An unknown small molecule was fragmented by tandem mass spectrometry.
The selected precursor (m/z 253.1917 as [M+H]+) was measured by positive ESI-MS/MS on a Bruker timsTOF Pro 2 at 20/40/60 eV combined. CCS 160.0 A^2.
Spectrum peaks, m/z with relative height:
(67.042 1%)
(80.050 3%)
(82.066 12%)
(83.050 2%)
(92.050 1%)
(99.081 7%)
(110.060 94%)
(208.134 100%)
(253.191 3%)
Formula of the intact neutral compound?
C14H24N2O2
Functional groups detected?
amide, tertiary amine, furan
Propose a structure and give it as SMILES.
CN(C)C(CNC(=O)CC(C)(C)C)c1ccco1
